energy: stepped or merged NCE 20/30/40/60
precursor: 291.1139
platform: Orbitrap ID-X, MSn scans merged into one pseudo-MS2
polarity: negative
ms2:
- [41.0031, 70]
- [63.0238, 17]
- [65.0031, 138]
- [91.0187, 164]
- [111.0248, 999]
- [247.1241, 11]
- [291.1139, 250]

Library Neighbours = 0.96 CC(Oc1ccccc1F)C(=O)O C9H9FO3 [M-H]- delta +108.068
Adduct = [M-H]-
Formula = C15H17FN2O3
Precursor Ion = C15H16FN2O3-
Class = Benzene and substituted derivatives / Benzoic acids and derivatives
Groups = carboxylic acid, benzene ring, pyrazole, aryl fluoride
Smiles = c1(OCCCc2c(C)n[nH]c2C)cc(C(=O)O)ccc1F
Name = Acoramidis
